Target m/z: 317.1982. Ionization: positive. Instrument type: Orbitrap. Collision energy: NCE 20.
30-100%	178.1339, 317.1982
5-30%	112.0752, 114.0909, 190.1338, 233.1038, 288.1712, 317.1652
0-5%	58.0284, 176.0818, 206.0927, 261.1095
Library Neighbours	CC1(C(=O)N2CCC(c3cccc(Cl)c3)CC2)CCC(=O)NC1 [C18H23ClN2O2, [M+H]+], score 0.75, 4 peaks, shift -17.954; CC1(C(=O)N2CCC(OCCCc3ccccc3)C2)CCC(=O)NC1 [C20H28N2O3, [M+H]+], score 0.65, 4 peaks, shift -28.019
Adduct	[M+H]+
Formula	C17H24N4O2
Smiles	Cc1ccnc(C2CCN(C(=O)C3(C)CCC(=O)NC3)CC2)n1
